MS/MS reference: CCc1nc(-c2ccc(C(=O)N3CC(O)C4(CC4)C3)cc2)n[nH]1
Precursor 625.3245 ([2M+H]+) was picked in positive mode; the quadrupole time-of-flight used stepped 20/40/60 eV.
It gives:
strong (>30%): 200.0832 313.1658
medium (5-30%): 172.0856 295.1540
Collision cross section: 259.6
